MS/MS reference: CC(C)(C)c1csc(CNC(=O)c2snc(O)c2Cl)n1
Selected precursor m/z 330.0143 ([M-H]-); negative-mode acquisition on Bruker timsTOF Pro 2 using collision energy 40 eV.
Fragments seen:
mz | relative abundance | Annotation
----- | ----- | -----
90.9405 | 0.20 | 
104.9443 | 0.08 | C2ClNS-
132.9390 | 0.19 | C3ClNOS-
139.9687 | 0.03 | 
179.0646 | 0.41 | C9H11N2S-
223.0365 | 1.00 | 
330.0136 | 0.15 | C12H13ClN3O2S2-
